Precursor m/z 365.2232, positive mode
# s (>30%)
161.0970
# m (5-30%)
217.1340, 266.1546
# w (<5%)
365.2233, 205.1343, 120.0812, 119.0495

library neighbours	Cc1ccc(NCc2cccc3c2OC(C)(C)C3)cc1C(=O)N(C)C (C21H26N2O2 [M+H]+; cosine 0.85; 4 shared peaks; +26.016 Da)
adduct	[M+H]+
neutral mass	364.2151
formula	C23H28N2O2
fragments	266.1546 C18H20NO+; 217.1340 C13H17N2O+; 161.0970 C11H13O+
smiles	CC1(C)Cc2cccc(CNc3cccc(CN4CCCCC4=O)c3)c2O1
name	1-[(3-{[(2,2-dimethyl-2,3-dihydro-1-benzofuran-7-yl)methyl]amino}phenyl)methyl]piperidin-2-one
instrument	Bruker timsTOF Pro 2
collision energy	20 eV
ccs	188.5
